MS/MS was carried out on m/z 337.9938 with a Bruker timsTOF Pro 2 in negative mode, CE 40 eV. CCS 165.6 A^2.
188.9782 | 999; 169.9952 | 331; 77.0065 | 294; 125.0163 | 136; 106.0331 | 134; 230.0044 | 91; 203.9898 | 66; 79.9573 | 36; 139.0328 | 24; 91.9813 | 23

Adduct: [M-H]-
Formula: C11H14ClNO5S2
Precursor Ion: C11H13ClNO5S2-
Fragments: 188.9782 C7H6ClO2S-; 169.9952 C3H8NO3S2-; 125.0163 C7H6Cl-; 106.0331 C3H8NOS-; 77.0065 C2H5OS-
Smiles: Cc1c(C(=O)O)cc(Cl)cc1S(=O)(=O)NCC[S+](C)[O-]
